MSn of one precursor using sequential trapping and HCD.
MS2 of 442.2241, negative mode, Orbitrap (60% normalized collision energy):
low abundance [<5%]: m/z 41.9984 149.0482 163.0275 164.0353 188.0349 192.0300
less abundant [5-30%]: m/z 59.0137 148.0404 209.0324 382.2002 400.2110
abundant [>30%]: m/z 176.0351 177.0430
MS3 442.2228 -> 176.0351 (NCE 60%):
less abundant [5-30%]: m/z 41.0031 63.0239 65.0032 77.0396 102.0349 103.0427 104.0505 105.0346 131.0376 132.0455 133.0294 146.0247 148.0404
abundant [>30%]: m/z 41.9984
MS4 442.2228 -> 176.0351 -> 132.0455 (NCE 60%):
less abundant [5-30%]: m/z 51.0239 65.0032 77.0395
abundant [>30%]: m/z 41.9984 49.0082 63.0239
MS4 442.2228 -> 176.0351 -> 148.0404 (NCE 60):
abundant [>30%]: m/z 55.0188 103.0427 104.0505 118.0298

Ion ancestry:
C25H32NO6- -(C16H26O3)-> C9H6NO3- -(CO2)-> C8H6NO-
C25H32NO6- -(C16H26O3)-> C9H6NO3- -(CO)-> C8H6NO2-
Q: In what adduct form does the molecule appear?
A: [M-H]-
Q: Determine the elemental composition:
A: C25H33NO6
Q: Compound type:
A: Isoindoles
Q: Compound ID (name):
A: Stachyin A
Q: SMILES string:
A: c12c(c(O)cc3c1CNC3=O)CC1(O2)C(C)CCC2C(C)(C)C(O)C(OC(C)=O)CC21C
